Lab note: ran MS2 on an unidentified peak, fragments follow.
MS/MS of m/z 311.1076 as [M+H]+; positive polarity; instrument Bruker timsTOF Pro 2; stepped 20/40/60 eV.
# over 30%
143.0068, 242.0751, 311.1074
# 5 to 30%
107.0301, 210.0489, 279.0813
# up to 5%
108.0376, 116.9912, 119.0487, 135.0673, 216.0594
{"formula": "C14H16ClFN4O", "name": "5-[(2S,4R)-1-[(2-chloro-5-fluorophenyl)methyl]-4-methoxypyrrolidin-2-yl]-1H-1,2,4-triazole", "smiles": "COC1CC(c2ncn[nH]2)N(Cc2cc(F)ccc2Cl)C1"}
